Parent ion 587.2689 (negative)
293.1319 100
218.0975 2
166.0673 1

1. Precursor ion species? [2M-H]-
2. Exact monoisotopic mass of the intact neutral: 294.1380
3. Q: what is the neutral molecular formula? C15H19FN2O3
4. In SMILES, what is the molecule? Cc1cc(C(=O)N2CCC(C)(NCC(=O)O)C2)ccc1F
5. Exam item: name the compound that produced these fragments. 2-{[1-(4-fluoro-3-methylbenzoyl)-3-methylpyrrolidin-3-yl]amino}acetic acid
6. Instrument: Bruker timsTOF Pro 2
7. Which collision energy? stepped 20/40/60 eV
8. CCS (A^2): 234.1
